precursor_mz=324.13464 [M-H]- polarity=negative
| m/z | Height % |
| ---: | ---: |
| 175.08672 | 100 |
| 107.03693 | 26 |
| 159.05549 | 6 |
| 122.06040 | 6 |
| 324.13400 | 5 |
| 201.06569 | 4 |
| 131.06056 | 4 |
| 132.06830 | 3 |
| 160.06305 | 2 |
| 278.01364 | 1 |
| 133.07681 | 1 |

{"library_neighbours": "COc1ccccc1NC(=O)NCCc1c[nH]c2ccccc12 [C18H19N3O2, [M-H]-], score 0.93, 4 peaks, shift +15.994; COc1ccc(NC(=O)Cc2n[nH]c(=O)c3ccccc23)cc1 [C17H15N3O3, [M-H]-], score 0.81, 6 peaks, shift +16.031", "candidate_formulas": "C12H20N7O2P (+0.9 ppm), C16H21F2N3S (-1.6 ppm), C13H28ClN3S2 (+1.8 ppm), C18H19N3O3 (-2.2 ppm), C9H21FN7O3P (-2.6 ppm); 19 CHNOPSFCl formulas within 5 ppm", "formula": "C18H19N3O3", "fragments": "201.06569 C11H9N2O2-; 175.08672 C10H11N2O-; 159.05549 C9H7N2O-; 131.06056 C8H7N2-; 122.06040 C7H8NO-; 107.03693 C6H5NO-", "groups": "amide; methoxy; urea; benzene ring", "smiles": "COc1ccc(NC(=O)Nc2ccc3c(c2)CCN3C(C)=O)cc1", "instrument": "Orbitrap ID-X", "collision_energy": "stepped or merged NCE 15/20/60"}
